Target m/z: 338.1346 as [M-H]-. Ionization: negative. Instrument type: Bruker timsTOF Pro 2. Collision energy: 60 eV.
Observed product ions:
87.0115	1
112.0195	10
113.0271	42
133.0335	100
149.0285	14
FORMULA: C16H22FN3O2S
SMILES: CCN(C)CC1CCN(S(=O)(=O)c2c[nH]c3cccc(F)c23)C1
